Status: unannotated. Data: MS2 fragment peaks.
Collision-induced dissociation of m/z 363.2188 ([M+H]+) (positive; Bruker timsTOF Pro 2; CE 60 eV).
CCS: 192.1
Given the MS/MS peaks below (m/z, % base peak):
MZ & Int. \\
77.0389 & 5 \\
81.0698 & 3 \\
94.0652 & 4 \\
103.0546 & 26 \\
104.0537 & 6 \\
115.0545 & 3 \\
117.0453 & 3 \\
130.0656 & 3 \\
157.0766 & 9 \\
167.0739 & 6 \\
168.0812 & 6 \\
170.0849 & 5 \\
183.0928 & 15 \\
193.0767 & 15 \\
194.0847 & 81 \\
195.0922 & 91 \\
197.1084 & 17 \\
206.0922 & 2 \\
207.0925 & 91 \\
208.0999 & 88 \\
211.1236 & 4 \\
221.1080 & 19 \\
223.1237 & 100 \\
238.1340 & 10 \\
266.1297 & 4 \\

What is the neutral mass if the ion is [M+H]+? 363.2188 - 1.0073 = 362.2115 Da.
10 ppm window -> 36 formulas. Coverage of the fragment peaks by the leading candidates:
C22H26N4O +2.4 ppm, 99%
C12H24F2N10O +3.5 ppm, 66%
C15H23FN10 +6.6 ppm, 78%
Of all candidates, C22H26N4O explains the product ions best (+2.4 ppm, RDBE 12).
Explaining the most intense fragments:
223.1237 C15H15N2+, loss of C7H12N2O
221.1080 C15H13N2+, loss of C7H14N2O
208.0999 C14H12N2+, loss of C8H15N2O
207.0925 C14H11N2+, loss of C8H16N2O
197.1084 C13H13N2+, loss of C9H14N2O
195.0922 C13H11N2+, loss of C9H16N2O
194.0847 C13H10N2+, loss of C9H17N2O
193.0767 C13H9N2+, loss of C9H18N2O
183.0928 C12H11N2+, loss of C10H16N2O
Fragments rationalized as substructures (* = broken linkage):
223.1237 *CCC(CC*)c1nccc(-c2ccccc2)n1
221.1080 *CCC(CC*)c1nccc(-c2ccccc2)n1
The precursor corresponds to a C22H26N4O species with structure O=C(NC1CC=CCC1)N1CCC(c2nccc(-c3ccccc3)n2)CC1.
